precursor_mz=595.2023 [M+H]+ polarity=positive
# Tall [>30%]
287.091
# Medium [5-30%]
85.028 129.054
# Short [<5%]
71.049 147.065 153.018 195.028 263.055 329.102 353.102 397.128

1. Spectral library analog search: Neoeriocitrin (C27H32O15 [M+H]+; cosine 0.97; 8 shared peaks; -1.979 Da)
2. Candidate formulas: C28H34O14 (+0.3 ppm), C31H35N2O6PS (-0.5 ppm), C34H34F3O2PS (-3.2 ppm), C21H38Cl2F2N6O5S (-3.2 ppm), C22H36ClN6O9P (-3.3 ppm); 387 CHNOPSFCl formulas within 5 ppm
3. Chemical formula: C28H34O14
4. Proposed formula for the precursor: C28H35O14+
5. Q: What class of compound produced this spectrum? Phenylpropanoids and polyketides > Flavonoids
6. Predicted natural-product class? Shikimates and Phenylpropanoids; Flavonoids; Flavanones
7. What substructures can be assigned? ketone, phenol, alcohol, methoxy, glycoside, benzene ring
8. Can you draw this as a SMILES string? COc1ccc(C2CC(=O)c3c(O)cc(OC4OC(CO)C(O)C(O)C4OC4OC(C)C(O)C(O)C4O)cc3O2)cc1
9. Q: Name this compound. Poncirin
10. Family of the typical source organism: Rutaceae
11. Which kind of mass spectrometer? Orbitrap ID-X
12. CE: NCE 20%
